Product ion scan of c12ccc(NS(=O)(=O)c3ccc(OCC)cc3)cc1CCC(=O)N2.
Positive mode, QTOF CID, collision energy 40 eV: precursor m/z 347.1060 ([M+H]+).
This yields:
| m/z | rel. int. | ion |
|---|---|---|
| 107.073 | 45 | C7H9N+ |
| 117.057 | 21 | C8H7N+ |
| 133.077 | 134 | C8H9N2+ |
| 135.068 | 31 | C8H9NO+ |
| 144.069 | 35 | C9H8N2+ |
| 161.071 | 274 | C9H9N2O+ |
| 162.079 | 999 | C9H10N2O+ |
Ion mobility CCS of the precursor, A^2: 192.8
